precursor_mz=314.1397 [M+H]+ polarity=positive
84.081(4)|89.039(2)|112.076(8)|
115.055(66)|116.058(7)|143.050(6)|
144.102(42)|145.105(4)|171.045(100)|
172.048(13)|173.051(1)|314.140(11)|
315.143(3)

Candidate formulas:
C18H19NO4 (+3.2 ppm), C8H21Cl2N9 (+8.7 ppm), C14H21FN3O2P (-10.0 ppm); 36 CHNOPSFCl formulas within 10 ppm
Which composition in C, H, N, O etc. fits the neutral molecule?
C18H19NO4
Suggested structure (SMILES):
COC(=O)C1CCN(C(=O)c2cc3ccccc3cc2O)CC1
Which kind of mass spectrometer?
Bruker timsTOF Pro 2
CE:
20/40/60 eV combined
CCS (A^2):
174.8
